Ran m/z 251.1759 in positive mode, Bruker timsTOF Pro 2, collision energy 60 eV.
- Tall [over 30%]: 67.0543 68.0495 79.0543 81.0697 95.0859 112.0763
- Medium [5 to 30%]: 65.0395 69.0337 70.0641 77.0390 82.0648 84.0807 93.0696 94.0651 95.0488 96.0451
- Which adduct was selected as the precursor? [M+H-H2O]+
- Monoisotopic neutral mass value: 268.1787
- Which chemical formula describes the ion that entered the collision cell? C14H23N2O2+
- Major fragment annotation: 112.0763 C6H10NO+, 95.0859 C7H11+, 79.0543 C6H7+, 68.0495 C4H6N+, 67.0543 C5H7+
- Can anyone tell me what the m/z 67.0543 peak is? C5H7+
- How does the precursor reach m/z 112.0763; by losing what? C8H13NO
- Which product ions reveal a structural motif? 70.0641 = pyrrolinium (proline/pyrrolidine immonium)
- Proposed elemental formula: C14H24N2O3
- Equivalents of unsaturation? 4
- Which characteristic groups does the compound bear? amide, alcohol, pyrrolidine
- Annotation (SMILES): NC(=O)CC1CCN(C(=O)CC2(O)CCCCC2)C1
